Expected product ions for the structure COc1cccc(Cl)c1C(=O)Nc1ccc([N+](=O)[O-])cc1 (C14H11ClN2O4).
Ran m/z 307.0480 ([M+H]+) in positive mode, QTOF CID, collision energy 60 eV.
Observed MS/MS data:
[125.9871,1.00] [153.9821,0.30] [111.0001,0.24] [169.0055,0.22] [75.0236,0.14] [138.9974,0.07] [97.9922,0.07] [77.0394,0.07] [74.0157,0.04]
